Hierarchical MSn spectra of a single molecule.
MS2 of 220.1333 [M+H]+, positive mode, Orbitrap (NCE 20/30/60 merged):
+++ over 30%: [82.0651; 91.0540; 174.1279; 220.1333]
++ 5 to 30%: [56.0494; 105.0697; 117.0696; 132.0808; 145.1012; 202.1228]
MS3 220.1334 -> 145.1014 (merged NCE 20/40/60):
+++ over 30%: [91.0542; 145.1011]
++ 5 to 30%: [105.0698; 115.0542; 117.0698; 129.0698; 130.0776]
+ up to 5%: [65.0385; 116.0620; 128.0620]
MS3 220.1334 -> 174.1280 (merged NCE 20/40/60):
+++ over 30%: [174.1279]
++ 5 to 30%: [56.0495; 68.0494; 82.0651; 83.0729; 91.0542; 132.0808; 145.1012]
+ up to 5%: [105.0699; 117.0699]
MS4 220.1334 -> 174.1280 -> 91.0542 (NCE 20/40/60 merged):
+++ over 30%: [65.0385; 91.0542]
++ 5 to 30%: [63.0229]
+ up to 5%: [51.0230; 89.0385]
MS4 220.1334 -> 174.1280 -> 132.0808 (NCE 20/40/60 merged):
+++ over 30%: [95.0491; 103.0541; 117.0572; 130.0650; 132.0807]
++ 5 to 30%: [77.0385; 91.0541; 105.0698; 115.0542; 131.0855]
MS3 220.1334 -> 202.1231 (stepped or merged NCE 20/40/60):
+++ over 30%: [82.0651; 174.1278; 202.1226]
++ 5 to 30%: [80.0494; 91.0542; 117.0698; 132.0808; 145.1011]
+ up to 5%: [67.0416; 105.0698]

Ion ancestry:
C13H18NO2+ -(C2H5NO2)-> C11H13+
C13H18NO2+ -(CH2O2)-> C12H16N+ -(C5H9N)-> C7H7+
C13H18NO2+ -(CH2O2)-> C12H16N+ -(C3H6)-> C9H10N+
C13H18NO2+ -(H2O)-> C13H16NO+
- Which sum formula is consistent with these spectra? C13H17NO2
- Name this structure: a-Phenyl-4-piperidineacetic acid
- Connectivity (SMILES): c1ccc(C(C(=O)O)C2CCNCC2)cc1
